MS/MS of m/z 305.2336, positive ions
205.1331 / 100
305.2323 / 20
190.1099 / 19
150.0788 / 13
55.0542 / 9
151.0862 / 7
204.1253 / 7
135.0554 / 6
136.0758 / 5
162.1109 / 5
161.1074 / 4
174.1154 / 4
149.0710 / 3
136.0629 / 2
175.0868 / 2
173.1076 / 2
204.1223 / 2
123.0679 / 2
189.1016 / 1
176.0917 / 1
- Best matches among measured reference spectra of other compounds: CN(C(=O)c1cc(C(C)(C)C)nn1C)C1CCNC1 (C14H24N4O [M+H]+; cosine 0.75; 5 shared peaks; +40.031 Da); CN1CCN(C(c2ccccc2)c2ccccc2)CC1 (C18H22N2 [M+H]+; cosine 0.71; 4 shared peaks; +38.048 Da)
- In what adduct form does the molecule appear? [M+H]+
- Determine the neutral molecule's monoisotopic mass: 304.2263
- Assigned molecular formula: C17H28N4O
- Which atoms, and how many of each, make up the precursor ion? C17H29N4O+
- Identify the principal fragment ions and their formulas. 205.1331 C12H17N2O+; 190.1099 C11H14N2O+; 150.0788 C8H10N2O+
- Compound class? Piperidines / Phenylpiperidines
- Structure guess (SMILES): COc1cc(N2CCC(N3CCN(C)CC3)CC2)ccc1N
- Instrument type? Orbitrap ID-X
- Energy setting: merged NCE 20/30/60
